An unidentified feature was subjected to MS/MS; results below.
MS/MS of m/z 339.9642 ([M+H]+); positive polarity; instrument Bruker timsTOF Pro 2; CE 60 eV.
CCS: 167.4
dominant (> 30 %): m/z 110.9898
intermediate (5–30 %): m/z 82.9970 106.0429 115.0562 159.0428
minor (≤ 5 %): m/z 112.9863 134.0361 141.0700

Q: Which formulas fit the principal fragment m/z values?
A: 110.9898 C5H3OS+; 106.0429 C7H6O+
Q: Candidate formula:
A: C13H10BrNO3S
Q: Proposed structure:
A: O=C(NC(C(=O)O)c1ccc(Br)cc1)c1ccsc1
